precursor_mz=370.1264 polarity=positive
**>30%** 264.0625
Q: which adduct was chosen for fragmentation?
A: [M+H]+
Q: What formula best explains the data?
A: C18H18F3NO4
Q: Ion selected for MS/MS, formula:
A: C18H19F3NO4+
Q: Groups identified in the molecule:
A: ester; alcohol; aniline nitrogen; benzene ring; trifluoromethyl
Q: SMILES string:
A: c1cc(Nc2ccccc2C(=O)OCCOCCO)cc(C(F)(F)F)c1
Q: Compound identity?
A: Etofenamate
Q: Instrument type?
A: Orbitrap ID-X
Q: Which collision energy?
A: NCE 20
